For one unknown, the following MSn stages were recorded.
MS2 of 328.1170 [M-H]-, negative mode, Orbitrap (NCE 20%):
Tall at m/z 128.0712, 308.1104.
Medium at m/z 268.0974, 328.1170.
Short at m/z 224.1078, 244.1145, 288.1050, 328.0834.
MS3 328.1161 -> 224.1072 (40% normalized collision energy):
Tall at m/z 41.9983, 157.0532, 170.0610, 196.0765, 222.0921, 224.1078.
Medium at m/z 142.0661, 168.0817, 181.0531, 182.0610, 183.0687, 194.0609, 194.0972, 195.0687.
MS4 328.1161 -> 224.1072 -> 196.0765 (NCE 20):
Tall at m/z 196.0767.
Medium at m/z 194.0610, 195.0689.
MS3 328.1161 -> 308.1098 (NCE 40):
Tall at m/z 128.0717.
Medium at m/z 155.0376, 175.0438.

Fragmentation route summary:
C16H17F3NO3- -(CH3F3O2)-> C15H14NO- -(C2H4)-> C13H10NO-
C16H17F3NO3- -(FH)-> C16H16F2NO3-
- Composition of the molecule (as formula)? C16H18F3NO3
- Proposed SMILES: O=C(O)C1CCCN(C(=O)CC(c2ccccc2)C(F)(F)F)C1
